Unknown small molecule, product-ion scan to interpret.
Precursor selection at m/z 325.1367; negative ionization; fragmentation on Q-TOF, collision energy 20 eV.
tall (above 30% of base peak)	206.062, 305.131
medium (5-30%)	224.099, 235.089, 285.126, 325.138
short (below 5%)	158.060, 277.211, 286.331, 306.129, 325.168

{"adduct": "[M-H]-", "neutral_mass": "326.1442", "precursor_ion": "C16H19F2N2O3-", "fragments": "305.131 C16H18FN2O3-, 285.126 C16H17N2O3-, 235.089 C12H12FN2O2-", "neutral_losses": "FH (hydrogen fluoride) to 305.131", "formula": "C16H20F2N2O3", "rdbe": "7", "groups": "amide; benzene ring; aryl fluoride", "smiles": "CC(C)CNC(=O)c1cc(F)c(NC(=O)C2CCCO2)c(F)c1"}
